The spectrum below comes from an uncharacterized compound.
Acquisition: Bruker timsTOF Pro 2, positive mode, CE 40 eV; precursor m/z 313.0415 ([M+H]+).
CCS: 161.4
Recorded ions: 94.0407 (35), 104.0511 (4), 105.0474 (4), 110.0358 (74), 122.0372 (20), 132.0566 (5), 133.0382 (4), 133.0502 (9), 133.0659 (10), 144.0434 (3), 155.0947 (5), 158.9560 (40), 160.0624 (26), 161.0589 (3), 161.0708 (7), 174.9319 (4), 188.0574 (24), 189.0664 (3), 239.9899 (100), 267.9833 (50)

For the [M+H]+ case the neutral comes to 313.0415 - 1.0073 = 312.0342 Da.
Allowing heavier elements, C10H13BrN6O fits at +2.6 ppm (RDBE 7).
Peak-by-peak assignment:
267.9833 C8H7BrN5O+, loss of dimethylamine or ethylamine (C2H7N)
239.9899 C7H7BrN5+, loss of C3H7NO
188.0574 C8H6N5O+, loss of C2H8BrN
160.0624 C7H6N5+, loss of C3H8BrNO
158.9560 C4H4BrN2+, loss of C6H10N4O
110.0358 C4H4N3O+, loss of C6H10BrN3
94.0407 C4H4N3+, loss of C6H10BrN3O
Solution: 5-{[(4-bromo-1H-pyrazol-5-yl)methyl]amino}-N,N-dimethyl-1H-pyrazole-4-carboxamide (C10H13BrN6O), SMILES c1(Br)cn[nH]c1CNc1[nH]ncc1C(=O)N(C)C.
